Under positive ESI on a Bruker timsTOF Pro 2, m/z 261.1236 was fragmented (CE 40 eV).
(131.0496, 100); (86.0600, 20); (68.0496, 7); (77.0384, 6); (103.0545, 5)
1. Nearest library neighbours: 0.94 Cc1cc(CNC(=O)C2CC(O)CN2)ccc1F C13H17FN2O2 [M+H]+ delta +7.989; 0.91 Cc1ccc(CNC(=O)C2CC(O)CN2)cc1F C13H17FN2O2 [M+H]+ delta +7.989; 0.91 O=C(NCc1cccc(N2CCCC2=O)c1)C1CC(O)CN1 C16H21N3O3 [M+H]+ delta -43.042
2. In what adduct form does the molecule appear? [M+H]+
3. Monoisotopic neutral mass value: 260.1161
4. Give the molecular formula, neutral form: C14H16N2O3
5. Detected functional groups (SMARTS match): amide; alcohol; secondary amine; benzene ring; pyrrolidine; furan
6. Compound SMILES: O=C(NCc1cc2ccccc2o1)C1CC(O)CN1
7. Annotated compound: N-[(1-benzofuran-2-yl)methyl]-4-hydroxypyrrolidine-2-carboxamide
